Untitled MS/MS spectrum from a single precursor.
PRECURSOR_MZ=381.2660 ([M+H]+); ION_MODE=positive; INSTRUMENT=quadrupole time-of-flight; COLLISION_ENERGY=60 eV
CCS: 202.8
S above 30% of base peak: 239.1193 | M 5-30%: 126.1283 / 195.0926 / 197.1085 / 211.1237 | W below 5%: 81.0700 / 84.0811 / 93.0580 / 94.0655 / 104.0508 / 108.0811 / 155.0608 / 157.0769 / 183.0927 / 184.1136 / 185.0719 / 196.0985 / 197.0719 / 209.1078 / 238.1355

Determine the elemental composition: C23H32N4O. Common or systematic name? 3-phenyl-N-[1-(propan-2-yl)piperidin-4-yl]-5H,6H,7H,8H,9H-imidazo[1,5-a]azepine-1-carboxamide. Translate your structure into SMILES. C1CN(C(C)C)CCC1NC(=O)c1nc(-c2ccccc2)n2c1CCCCC2.
